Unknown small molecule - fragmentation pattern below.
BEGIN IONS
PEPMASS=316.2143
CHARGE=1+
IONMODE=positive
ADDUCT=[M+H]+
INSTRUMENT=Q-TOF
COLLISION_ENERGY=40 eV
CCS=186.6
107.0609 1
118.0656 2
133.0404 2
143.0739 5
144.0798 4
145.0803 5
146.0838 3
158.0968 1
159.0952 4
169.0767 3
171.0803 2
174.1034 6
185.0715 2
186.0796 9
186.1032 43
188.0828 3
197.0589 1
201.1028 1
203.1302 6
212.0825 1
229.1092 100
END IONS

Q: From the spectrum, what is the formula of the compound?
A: C17H25N5O
Q: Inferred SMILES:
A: Cc1cc(C)n(-c2ccc(CNC(=O)NC(C)C(C)C)cn2)n1
